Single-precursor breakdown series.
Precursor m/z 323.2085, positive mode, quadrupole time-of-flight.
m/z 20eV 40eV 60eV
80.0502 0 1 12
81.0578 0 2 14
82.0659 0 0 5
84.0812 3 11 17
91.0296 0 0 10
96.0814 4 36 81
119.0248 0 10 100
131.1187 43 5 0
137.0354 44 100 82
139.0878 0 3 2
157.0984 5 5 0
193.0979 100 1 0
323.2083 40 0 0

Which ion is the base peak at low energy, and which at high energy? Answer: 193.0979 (C10H13N2O2+) and 119.0248 (C6H3N2O+), respectively.
- Ion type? [M+H]+
- What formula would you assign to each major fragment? 193.0979 C10H13N2O2+; 137.0354 C6H5N2O2+; 131.1187 C6H15N2O+; 119.0248 C6H3N2O+; 96.0814 C6H10N+; 91.0296 C5H3N2+; 84.0812 C5H10N+; 81.0578 C5H7N+
- Provide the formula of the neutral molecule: C16H26N4O3
- Suggested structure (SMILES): CC(C)COc1ccc(NC(=O)NCC2(O)CCN(C)C2)cn1
